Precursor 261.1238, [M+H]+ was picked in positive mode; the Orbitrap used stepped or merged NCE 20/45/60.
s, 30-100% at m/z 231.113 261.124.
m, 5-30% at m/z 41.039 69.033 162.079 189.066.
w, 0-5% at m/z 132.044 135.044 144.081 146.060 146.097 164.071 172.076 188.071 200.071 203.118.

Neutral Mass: 260.1161
Precursor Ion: C14H17N2O3+
Neutral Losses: CH2O (formaldehyde) to 231.113
Formula: C14H16N2O3
Rdbe: 8
Smiles: CN1Cc2c(NC(=O)C3(C)COC3)cccc2C1=O
